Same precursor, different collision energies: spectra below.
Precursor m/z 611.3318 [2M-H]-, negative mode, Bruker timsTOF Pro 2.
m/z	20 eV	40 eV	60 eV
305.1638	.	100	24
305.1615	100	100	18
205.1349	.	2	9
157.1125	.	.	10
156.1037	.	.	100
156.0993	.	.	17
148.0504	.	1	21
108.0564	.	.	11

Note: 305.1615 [C15H21N4O3-] is the top peak at low CE, replaced by 156.1037 [C8H14NO2-] once the energy is high.
- Which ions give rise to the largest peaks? 305.1638 C15H21N4O3-, 305.1615 C15H21N4O3-, 156.1037 C8H14NO2-, 148.0504 C7H6N3O-, 108.0564 C5H6N3-
- Composition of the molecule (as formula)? C15H22N4O3
- Tentative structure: O=C(O)CCC1CCCN(C(=O)Cn2cc(C3CC3)nn2)C1
